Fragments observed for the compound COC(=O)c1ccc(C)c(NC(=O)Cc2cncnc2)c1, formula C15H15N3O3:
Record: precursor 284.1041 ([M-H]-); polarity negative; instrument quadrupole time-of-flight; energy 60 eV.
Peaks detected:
over 30%:
93.0458 [C5H5N2-]
5 to 30%:
67.0297	119.0249 [C6H3N2O-]
up to 5%:
105.0580 [C7H7N-]
Ion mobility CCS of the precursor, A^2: 170.0
